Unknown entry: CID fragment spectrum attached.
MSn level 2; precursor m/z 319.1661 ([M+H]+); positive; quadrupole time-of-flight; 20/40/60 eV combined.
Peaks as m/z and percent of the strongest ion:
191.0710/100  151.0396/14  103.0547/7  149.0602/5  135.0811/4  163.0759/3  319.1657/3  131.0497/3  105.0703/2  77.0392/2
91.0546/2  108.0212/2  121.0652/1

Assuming [M+H]+, what neutral mass results? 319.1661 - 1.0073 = 318.1588 Da.
Candidate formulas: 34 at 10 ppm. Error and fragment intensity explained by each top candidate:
C8H24FN6O4P +2.4 ppm, 82%
C17H22N2O4 +2.7 ppm, 100%
C15H24F2N2OS +3.4 ppm, 91%
C10H19FN8O3 +7.6 ppm, 98%
C8H21F3N8S +8.3 ppm, 79%
Consensus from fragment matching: C17H22N2O4 (+2.7 ppm error, RDBE 8).
How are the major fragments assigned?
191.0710 C11H11O3+, loss of C6H12N2O
163.0759 C10H11O2+, loss of C7H12N2O2
151.0396 C8H7O3+, loss of C9H16N2O
149.0602 C9H9O2+, loss of C8H14N2O2
135.0811 C9H11O+, loss of C8H12N2O3
103.0547 C8H7+, loss of C9H16N2O4
Identified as COc1cc(OC2CC2)ccc1C(=O)NC1CCC(=O)NC1C (molecular formula C17H22N2O4).
